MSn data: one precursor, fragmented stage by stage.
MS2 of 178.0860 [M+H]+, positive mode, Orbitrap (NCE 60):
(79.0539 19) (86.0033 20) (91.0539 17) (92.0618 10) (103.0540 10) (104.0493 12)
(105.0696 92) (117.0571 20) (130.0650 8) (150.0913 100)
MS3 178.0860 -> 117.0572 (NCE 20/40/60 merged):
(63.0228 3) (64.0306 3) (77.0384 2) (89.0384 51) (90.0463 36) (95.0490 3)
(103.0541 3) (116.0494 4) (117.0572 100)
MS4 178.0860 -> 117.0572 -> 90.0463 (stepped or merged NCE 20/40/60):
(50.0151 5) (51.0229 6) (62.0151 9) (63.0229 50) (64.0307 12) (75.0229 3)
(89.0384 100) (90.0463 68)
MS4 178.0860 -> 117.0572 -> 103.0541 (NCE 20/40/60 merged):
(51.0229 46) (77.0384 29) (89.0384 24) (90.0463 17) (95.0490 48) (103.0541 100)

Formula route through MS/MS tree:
C10H12NO2+ -(C2H5O2)-> C8H7N+ -(CHN)-> C7H6+
C10H12NO2+ -(C2H5O2)-> C8H7N+ -(N)-> C8H7+
formula	C10H11NO2
smiles	O=C(O)c1cc2c(cn1)CCCC2
name	5,6,7,8-tetrahydroisoquinoline-3-carboxylic acid
